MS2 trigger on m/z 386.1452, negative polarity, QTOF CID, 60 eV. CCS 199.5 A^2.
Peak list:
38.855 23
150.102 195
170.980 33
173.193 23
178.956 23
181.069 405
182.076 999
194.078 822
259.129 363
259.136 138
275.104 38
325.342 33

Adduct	[M-H]-
Formula	C19H22FN5OS
Smiles	N#CCCN(C(=O)CSc1nnc(CC2CCCC2)[nH]1)c1ccc(F)cc1
